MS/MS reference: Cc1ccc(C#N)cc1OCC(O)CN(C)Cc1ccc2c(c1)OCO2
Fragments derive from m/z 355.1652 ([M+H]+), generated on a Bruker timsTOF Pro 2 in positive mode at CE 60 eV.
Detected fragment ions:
135.0446 = 100 "C8H7O2+"; 77.0386 = 34 "C6H5+"; 105.0337 = 16 "C7H5O+"; 79.0543 = 11 "C6H7+"
CCS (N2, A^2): 181.3
